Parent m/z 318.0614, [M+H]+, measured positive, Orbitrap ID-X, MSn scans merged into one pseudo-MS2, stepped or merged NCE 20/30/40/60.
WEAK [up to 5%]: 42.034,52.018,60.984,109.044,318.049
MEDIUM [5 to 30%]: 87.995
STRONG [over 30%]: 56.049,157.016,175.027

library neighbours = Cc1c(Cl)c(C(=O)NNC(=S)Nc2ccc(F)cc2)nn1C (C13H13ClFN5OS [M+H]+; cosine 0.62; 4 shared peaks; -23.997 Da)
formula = C13H11ClF3N3O
precursor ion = C13H12ClF3N3O+
smiles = n1c(C(=O)Nc2ccc(C(F)(F)F)cc2)c(Cl)c(C)n1C
